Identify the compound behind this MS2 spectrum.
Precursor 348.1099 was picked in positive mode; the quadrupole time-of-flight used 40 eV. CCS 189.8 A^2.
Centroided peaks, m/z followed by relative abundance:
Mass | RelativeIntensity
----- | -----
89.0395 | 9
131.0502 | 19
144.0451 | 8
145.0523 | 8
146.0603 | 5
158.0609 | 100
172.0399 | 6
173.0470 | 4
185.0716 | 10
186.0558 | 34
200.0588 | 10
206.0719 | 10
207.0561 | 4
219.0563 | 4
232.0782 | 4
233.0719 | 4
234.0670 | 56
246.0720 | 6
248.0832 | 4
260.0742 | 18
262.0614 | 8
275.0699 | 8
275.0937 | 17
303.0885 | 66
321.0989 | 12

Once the [M+H]+ adduct is accounted for, M = 348.1099 - 1.0073 = 347.1026 Da.
Exam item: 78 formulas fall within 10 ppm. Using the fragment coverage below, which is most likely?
C18H13N5O3 +2.3 ppm, 99%
C10H17N7O5S +4.1 ppm, 99%
C13H14ClN9O +4.7 ppm, 95%
Tied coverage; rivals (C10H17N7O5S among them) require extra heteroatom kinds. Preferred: C18H13N5O3, +2.3 ppm, RDBE 15.
Peak-by-peak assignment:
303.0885 C17H11N4O2+, loss of formamide (or NH3 + CO) (CH3NO)
275.0937 C16H11N4O+, loss of C2H3NO2
173.0470 C8H5N4O+, loss of C10H9NO2
158.0609 C10H8NO+, loss of C8H6N4O2
146.0603 C9H8NO+, loss of C9H6N4O2
145.0523 C7H5N4+, loss of C11H9NO3
144.0451 C9H6NO+, loss of C9H8N4O2
Match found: C18H13N5O3 / Cn1c(-c2nc(-c3ccc(C(N)=O)nc3)no2)cc2ccccc2c1=O
